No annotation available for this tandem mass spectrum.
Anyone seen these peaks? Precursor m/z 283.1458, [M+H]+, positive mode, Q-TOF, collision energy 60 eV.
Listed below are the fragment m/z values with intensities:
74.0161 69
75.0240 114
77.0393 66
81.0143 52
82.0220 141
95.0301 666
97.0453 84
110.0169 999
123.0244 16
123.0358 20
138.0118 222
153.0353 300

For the [M+H]+ case the neutral comes to 283.1458 - 1.0073 = 282.1385 Da.
Accurate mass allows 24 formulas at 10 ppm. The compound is C14H19FN2O3 (+2.0 ppm, 6 rings plus double bonds).
Identify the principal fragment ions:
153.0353 C8H6FO2+, loss of C6H14N2O
138.0118 C7H3FO2+, loss of C7H17N2O
110.0169 C6H3FO+, loss of C8H17N2O2
97.0453 C6H6F+, loss of C8H14N2O3
95.0301 C6H4F+, loss of C8H16N2O3
82.0220 C5H3F+, loss of C9H17N2O3
81.0143 C5H2F+, loss of C9H18N2O3
Suggested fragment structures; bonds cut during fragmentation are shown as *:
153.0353 *C(=O)c1cc(F)ccc1OC
138.0118 *Oc1ccc(F)cc1C(*)=O
110.0169 *Oc1ccc(F)cc1*
97.0453 *c1ccc(F)cc1*
Identified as 5-fluoro-2-methoxy-N-[(4-methylmorpholin-2-yl)methyl]benzamide (C14H19FN2O3); SMILES: COc1ccc(F)cc1C(=O)NCC1CN(C)CCO1
